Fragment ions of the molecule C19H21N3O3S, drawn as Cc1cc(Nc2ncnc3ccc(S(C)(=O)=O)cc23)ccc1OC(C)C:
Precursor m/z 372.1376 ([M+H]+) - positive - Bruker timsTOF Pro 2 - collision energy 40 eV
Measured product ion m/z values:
Mass, Abund
222.104, 5.5
223.111, 3.3
250.098, 3.3
251.106, 58.9
265.122, 3.9
329.084, 5.9
330.092, 100.0
372.139, 6.6
